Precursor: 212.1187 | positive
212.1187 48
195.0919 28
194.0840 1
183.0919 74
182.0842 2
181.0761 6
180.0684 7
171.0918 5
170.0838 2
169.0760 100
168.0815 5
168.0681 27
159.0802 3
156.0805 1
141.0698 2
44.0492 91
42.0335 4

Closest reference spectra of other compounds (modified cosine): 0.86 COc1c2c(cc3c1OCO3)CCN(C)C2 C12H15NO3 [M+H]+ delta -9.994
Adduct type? [M+H]+
Calculate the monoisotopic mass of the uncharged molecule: 211.1109
Formulas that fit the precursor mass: C13H13N3 (+2.3 ppm), C10H14FN3O (-3.2 ppm)
What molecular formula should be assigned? C13H13N3
What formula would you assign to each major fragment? 183.0919 C12H11N2+, 169.0760 C11H9N2+, 44.0492 C2H6N+
Enter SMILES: c1cnc2cc3c(cc2n1)C1CNCC3C1
Record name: Varenicline
MS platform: Orbitrap ID-X
CE: NCE 45
